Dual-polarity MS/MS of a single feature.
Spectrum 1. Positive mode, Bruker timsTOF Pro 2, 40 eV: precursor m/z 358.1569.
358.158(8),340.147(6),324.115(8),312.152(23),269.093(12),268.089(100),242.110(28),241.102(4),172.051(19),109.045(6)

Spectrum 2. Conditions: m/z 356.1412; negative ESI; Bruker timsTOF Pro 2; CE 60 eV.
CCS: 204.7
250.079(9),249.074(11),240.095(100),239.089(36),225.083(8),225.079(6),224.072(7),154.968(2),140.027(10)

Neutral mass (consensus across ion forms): 357.1496 from 358.1569 as [M+H]+; 357.1485 from 356.1412 as [M-H]-
Formula: C19H20FN3O3
Fragments: from the [M-H]- precursor, 250.079 C15H9FN3-; 240.095 C14H11FN3-; 225.083 C14H10FN2-
Smiles: COCC(C)(O)C(=O)Nc1ccc2[nH]c(Cc3ccc(F)cc3)nc2c1
